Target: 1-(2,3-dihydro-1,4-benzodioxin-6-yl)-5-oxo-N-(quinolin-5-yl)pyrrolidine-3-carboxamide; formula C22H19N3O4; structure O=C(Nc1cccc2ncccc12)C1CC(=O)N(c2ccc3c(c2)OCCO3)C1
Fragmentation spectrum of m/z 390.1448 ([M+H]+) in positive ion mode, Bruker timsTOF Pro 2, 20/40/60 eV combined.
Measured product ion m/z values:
144.069 9.2
145.077 22.2
146.061 10.2
164.071 56.8
171.056 10.1
199.087 72.6
227.082 55.0
390.145 100.0
